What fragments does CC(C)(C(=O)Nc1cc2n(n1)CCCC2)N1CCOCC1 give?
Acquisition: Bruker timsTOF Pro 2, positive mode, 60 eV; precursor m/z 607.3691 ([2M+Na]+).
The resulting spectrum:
# dominant (30-100%)
228.1113 [C11H15N3NaO+] 315.1802 [C15H24N4NaO2+]
# intermediate (5-30%)
128.1082 [C7H14NO+] 160.0851 [C7H11N3Na+] 170.0696 [C8H9N3Na+] 188.0800 [C8H11N3NaO+] 200.1173
Ion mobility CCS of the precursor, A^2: 252.8
